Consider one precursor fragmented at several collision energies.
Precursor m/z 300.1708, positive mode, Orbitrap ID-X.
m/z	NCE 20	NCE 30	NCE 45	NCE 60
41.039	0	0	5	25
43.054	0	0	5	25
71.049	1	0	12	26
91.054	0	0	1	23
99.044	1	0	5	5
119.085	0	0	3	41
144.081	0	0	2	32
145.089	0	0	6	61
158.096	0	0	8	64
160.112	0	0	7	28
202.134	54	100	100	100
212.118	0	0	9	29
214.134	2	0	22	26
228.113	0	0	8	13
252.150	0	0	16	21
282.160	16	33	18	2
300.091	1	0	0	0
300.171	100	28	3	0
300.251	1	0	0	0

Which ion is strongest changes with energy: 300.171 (C17H22N3O2+) at the low end, 202.134 (C12H16N3+) at the high end.
{"adduct": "[M+H]+", "fragments": "282.160 C17H20N3O+, 252.150 C16H18N3+, 228.113 C13H14N3O+, 214.134 C13H16N3+, 212.118 C13H14N3+, 202.134 C12H16N3+, 119.085 C9H11+, 71.049 C4H7O+", "formula": "C17H21N3O2", "smiles": "Cc1cc(C)c(-c2cc(NC(=O)C3CCOC3)n[nH]2)cc1C"}
